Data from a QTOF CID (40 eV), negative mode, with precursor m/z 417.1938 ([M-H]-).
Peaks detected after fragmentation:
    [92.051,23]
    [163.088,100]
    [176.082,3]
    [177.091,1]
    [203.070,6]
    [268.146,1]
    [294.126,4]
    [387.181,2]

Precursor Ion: C24H25N4O3-
Fragments: 294.126 C17H16N3O2-; 176.082 C9H10N3O-; 163.088 C9H11N2O-; 92.051 C6H6N-
Formula: C24H26N4O3
Smiles: CN(CC(=O)Nc1ccccc1)C(=O)C1CCOC1c1cnn(Cc2ccccc2)c1
